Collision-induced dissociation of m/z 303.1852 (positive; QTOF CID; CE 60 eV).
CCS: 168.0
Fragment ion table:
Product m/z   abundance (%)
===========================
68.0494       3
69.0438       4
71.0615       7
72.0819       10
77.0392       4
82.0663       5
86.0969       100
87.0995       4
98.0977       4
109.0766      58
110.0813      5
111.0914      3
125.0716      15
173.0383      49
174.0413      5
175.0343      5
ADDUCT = [M+H]+
FORMULA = C13H26N4O2S
GROUPS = tertiary amine; sulfonamide; pyrazole
SMILES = n1(C)nc(C)c(S(=O)(=O)NCCCN(CC)CC)c1C
